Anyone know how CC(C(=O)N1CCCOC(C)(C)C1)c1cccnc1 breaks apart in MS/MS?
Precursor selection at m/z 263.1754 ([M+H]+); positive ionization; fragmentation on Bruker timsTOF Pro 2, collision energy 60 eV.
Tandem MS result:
big peaks (above 30% of base peak): 106.066 [C7H8N+]
mid-size peaks (5-30%): 77.039 [C6H5+], 78.035 [C5H4N+], 79.042 [C5H5N+]
small peaks (below 5%): 79.055 [C6H7+]
CCS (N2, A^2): 167.0
